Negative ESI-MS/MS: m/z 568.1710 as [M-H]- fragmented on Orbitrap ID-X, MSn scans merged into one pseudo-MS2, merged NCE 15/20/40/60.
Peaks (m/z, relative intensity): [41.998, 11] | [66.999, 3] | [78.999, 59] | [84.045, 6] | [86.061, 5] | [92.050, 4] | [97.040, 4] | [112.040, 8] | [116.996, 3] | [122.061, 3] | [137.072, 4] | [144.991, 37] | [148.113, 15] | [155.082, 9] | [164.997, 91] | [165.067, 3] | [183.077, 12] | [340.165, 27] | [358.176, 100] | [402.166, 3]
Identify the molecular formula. C26H27F4N3O7. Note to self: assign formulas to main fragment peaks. 183.077 C8H11N2O3-, 155.082 C7H11N2O2-, 148.113 C10H14N-, 112.040 C5H6NO2-, 92.050 C6H6N-, 86.061 C4H8NO-, 84.045 C4H6NO-, 41.998 CNO-. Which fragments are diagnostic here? 41.998 = cyanate. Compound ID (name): Emricasan. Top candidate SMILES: CC(NC(=O)C(=O)Nc1ccccc1C(C)(C)C)C(=O)NC(CC(=O)O)C(=O)COc1c(F)c(F)cc(F)c1F.
